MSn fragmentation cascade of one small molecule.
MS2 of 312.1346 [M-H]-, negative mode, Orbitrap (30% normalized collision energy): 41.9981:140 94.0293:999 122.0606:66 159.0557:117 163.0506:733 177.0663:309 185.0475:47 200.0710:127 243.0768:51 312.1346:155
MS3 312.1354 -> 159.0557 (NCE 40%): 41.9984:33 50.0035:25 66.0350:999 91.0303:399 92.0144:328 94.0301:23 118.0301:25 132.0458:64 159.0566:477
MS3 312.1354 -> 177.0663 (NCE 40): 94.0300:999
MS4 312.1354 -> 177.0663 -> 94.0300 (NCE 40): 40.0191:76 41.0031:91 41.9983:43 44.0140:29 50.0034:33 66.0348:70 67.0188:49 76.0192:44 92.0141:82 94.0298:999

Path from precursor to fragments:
C17H18N3O3- -(C8H11NO2)-> C9H7N2O-
C17H18N3O3- -(C8H9NO)-> C9H9N2O2- -(C4H5NO)-> C5H4NO-
Formula: C17H19N3O3
Smiles: COc1cccc(N2CCN(C(=O)c3cccc(=O)[nH]3)CC2)c1
